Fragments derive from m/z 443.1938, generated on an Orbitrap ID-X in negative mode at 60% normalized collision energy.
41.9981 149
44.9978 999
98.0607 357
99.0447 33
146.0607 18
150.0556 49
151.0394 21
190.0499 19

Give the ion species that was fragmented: [M+HCOO]-
Which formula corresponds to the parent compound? C21H26N4O4
Predicted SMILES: COc1cccc(C(=O)NCC(=O)N2CCCCC2c2nnc(C3CCC3)o2)c1
Which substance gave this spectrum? N-{2-[2-(5-cyclobutyl-1,3,4-oxadiazol-2-yl)piperidin-1-yl]-2-oxoethyl}-3-methoxybenzamide
